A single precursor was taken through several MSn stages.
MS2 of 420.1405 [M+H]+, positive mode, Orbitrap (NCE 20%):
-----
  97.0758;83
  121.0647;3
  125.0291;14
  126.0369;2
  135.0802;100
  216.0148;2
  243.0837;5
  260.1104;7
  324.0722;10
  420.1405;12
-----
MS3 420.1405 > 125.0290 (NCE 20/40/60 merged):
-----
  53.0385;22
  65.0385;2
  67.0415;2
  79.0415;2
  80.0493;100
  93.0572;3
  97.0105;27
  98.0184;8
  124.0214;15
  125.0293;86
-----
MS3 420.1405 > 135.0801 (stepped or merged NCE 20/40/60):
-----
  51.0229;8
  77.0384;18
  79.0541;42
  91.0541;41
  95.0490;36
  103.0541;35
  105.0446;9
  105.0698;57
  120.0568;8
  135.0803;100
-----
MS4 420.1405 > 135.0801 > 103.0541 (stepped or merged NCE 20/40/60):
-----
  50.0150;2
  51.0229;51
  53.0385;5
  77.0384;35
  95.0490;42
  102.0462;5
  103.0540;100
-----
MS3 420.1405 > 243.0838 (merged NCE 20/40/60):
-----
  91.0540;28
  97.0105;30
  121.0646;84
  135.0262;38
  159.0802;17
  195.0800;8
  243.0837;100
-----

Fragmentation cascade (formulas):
C20H26N3O3S2+ -(C14H19N2O3S)-> C6H7NS+
C20H26N3O3S2+ -(C11H15N3O2S2)-> C9H11O+ -(CH4O)-> C8H7+
Question: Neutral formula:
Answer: C20H25N3O3S2
Question: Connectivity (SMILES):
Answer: COc1ccc(CCS(=O)(=O)NCC(c2ccsc2)n2nc(C)cc2C)cc1
